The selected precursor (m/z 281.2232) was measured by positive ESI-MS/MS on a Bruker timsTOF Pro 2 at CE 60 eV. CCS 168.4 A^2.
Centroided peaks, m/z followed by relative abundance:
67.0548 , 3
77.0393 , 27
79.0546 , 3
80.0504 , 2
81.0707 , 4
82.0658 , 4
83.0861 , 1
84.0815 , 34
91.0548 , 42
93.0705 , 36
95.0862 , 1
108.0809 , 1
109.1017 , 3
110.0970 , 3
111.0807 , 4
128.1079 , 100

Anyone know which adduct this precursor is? [M+H]+. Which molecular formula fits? C16H28N2O2. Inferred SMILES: NC1CCCCCCC1C(=O)N1C2CCC1CC(O)C2.
